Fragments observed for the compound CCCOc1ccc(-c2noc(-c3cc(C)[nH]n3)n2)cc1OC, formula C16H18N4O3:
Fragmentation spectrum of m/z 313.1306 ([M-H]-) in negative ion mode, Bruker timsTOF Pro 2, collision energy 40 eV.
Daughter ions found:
# m/z  height (%)  label
227.057  100  C11H7N4O2-
147.020  49
255.052  47  C12H7N4O3-
122.036  44
162.043  38  C8H6N2O2-
269.070  31  C13H9N4O3-
106.041  29
161.035  15  C8H5N2O2-
145.041  14  C8H5N2O-
241.074  14  C12H9N4O2-
119.024  13
133.040  10
132.033  9
226.063  5  C12H8N3O2-
148.028  5
163.042  3
156.031  3  C9H4N2O-
81.044  3  C4H5N2-
107.038  2  C4H3N4-
CCS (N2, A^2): 199.5
